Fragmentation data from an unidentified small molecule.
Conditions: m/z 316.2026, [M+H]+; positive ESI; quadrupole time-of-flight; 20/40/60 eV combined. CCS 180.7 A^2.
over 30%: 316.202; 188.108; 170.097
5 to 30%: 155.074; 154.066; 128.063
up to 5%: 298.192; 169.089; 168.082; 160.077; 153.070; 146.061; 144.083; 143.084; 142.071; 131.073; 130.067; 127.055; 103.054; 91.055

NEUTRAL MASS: 315.1947
PRECURSOR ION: C18H26N3O2+
FORMULA: C18H25N3O2
RDBE: 8
SMILES: Cc1ccc(N2CCCC2)c(C(=O)NC2CCC(=O)N(C)C2)c1
